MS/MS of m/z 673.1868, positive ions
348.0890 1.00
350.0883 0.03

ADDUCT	[2M+Na]+
NEUTRAL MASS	325.0984
FORMULA	C15H19NO5S
PRECURSOR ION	C30H38N2NaO10S2+
RDBE	7
INSTRUMENT	Bruker timsTOF Pro 2
COLLISION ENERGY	20/40/60 eV combined
CCS	237.3
